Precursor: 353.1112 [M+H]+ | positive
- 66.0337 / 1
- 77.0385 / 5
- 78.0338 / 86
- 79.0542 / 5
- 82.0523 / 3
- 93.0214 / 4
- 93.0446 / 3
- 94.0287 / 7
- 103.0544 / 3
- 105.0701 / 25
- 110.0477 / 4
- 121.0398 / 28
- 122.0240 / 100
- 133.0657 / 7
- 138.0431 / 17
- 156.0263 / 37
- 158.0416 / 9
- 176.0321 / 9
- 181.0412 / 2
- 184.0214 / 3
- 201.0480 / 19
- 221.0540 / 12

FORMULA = C17H15F3N2O3
PRECURSOR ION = C17H16F3N2O3+
GROUPS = amide, benzene ring, pyridine, trifluoromethyl
SMILES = O=C(NC1CCOc2ccccc21)c1ccc(OCC(F)(F)F)nc1
INSTRUMENT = Bruker timsTOF Pro 2
COLLISION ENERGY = 60 eV
CCS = 186.9
